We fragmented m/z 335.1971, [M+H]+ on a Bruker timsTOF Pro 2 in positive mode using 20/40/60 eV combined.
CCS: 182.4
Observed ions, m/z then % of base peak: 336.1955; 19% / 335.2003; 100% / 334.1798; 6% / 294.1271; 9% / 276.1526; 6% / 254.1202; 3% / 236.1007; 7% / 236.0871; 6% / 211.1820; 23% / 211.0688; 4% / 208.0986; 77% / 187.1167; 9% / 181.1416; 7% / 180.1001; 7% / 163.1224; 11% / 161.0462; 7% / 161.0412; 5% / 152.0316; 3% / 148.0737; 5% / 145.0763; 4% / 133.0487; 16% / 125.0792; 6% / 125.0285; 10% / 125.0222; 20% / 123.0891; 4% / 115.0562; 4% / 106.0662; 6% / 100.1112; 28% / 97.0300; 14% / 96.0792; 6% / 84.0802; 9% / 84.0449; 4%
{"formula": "C18H26N2O4", "fragments": "163.1224 C10H15N2+; 125.0222 C6H5O3+; 100.1112 C6H14N+", "diagnostic_ions": "84.0802 = tetrahydropyridinium (piperidine type)", "name": "2-{[3-(azepane-1-carbonyl)piperidin-1-yl]methyl}-5-hydroxy-4H-pyran-4-one", "smiles": "O=C(C1CCCN(Cc2cc(=O)c(O)co2)C1)N1CCCCCC1"}
